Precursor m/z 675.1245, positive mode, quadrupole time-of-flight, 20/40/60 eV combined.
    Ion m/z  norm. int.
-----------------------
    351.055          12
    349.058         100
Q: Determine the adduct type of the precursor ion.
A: [2M+Na]+
Q: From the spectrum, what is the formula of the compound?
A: C15H11ClN6O
Q: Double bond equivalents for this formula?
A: 13
